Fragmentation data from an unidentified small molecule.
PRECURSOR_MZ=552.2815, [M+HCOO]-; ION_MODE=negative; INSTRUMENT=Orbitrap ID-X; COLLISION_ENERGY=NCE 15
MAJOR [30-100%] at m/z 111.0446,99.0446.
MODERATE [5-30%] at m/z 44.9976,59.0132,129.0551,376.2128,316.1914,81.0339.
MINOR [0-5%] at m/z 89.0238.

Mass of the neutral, [M+HCOO]- basis: 552.2815 - 44.9982 = 507.2833 Da
Taking C27H41NO8 from the 71 candidates at 5 ppm (+0.2 ppm error, RDBE 8).
The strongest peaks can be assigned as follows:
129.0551 C6H9O3-, loss of C22H33NO7
111.0446 C6H7O2-, loss of C22H35NO8
99.0446 C5H7O2-, loss of C23H35NO8
59.0132 C2H3O2-, loss of C26H39NO8; acetate or sugar cross-ring ion
44.9976 CHO2-, loss of C27H41NO8
Best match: CC(=O)OC(C)C=CC(=O)NC1CC(C)C(CC=C(C)C=CC2OC(C)(O)CC3(CO3)C2O)OC1C [C27H41NO8]
Ontology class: Fatty Acyls
Which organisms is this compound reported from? Burkholderia thailandensis
